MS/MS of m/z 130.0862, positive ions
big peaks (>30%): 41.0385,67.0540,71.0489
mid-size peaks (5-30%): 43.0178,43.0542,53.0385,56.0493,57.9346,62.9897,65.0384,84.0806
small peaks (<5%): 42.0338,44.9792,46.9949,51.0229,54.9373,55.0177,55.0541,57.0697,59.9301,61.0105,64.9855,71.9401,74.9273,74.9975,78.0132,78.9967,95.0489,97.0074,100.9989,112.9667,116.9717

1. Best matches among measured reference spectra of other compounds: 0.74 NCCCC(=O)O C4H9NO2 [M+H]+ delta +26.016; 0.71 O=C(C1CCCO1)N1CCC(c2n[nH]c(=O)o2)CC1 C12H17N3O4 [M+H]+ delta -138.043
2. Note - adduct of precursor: [M+H]+
3. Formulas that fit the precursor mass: C6H11NO2 (-0.4 ppm)
4. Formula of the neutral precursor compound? C6H11NO2
5. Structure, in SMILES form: C=CC(N)CCC(=O)O
6. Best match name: vigabatrin
7. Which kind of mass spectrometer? Orbitrap ID-X
8. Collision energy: NCE 60%
